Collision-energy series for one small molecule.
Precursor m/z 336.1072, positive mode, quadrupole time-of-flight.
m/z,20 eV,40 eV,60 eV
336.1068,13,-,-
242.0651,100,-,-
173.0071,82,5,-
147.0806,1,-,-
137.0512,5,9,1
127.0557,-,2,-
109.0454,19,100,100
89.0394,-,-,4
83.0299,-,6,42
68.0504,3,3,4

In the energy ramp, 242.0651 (C11H13FNO2S+) starts as the base peak and 109.0454 (C7H6F+) ends as it.
adduct: [M+H]+
fragments: 242.0651 C11H13FNO2S+, 173.0071 C7H6FO2S+, 109.0454 C7H6F+
formula: C17H18FNO3S
smiles: C1CN(S(=O)(=O)c2ccc(C)c(F)c2)CC1Oc1ccccc1
